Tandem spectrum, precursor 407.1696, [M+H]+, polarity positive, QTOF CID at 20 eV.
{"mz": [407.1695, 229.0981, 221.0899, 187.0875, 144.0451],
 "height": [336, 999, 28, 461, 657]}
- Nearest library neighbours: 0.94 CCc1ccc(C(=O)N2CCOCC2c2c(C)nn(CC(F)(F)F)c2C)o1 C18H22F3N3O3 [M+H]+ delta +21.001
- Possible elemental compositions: C16H33Cl2FN2O2S (-0.1 ppm), C20H21F3N4O2 (+1.6 ppm), C17H22N6O6 (+5.5 ppm), C10H25F2N8O5P (-7.5 ppm); 142 CHNOPSFCl formulas within 10 ppm
- Assigned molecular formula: C20H21F3N4O2
- Note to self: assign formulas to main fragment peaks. 229.0981 C13H13N2O2+
- What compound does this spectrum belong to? 7-{3-[3,5-dimethyl-1-(2,2,2-trifluoroethyl)-1H-pyrazol-4-yl]morpholine-4-carbonyl}-1H-indole
- In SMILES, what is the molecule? Cc1nn(CC(F)(F)F)c(C)c1C1COCCN1C(=O)c1cccc2cc[nH]c12
